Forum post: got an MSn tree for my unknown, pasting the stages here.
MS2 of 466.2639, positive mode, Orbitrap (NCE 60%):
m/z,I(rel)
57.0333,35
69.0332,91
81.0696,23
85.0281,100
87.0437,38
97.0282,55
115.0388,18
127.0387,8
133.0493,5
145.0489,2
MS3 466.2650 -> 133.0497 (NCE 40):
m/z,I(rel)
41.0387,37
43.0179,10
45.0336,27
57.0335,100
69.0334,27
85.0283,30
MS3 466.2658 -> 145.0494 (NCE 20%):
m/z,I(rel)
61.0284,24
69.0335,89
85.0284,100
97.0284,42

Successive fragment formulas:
C21H40NO10+ -(C16H31NO6)-> C5H9O4+
C21H40NO10+ -(C15H31NO6)-> C6H9O4+
Which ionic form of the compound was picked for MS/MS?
[M+NH4]+
Give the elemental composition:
C21H36O10
Putative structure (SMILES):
CC1(C)C2CCC(COC3OC(COC4OCC(O)(CO)C4O)C(O)C(O)C3O)C1C2
